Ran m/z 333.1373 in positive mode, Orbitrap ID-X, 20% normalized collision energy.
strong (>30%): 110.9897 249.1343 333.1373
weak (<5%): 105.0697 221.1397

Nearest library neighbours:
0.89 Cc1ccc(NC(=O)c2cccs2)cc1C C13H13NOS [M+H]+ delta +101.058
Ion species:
[M+H]+
From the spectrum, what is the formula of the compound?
C16H20N4O2S
Formula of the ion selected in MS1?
C16H21N4O2S+
Can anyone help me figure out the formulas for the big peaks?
249.1343 C12H17N4O2+, 110.9897 C5H3OS+
Any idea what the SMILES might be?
Cn1nc(C2CCN(C(=O)c3cccs3)CC2)n(C2CC2)c1=O
